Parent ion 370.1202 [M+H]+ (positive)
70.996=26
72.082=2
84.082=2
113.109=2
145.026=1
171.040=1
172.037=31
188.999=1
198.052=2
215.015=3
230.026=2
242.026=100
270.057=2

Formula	C17H18F3N3OS
Fragments	242.026 C11H7F3NS+
Rdbe	9
Groups	lactam; tertiary amine; benzene ring; thiazole; trifluoromethyl
Smiles	FC(F)(F)c1ccc(-c2nc(CN3CCCNC(=O)C3C)cs2)cc1
Name	3-methyl-4-({2-[4-(trifluoromethyl)phenyl]-1,3-thiazol-4-yl}methyl)-1,4-diazepan-2-one
Instrument	Bruker timsTOF Pro 2
Collision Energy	60 eV
Ccs	184.2
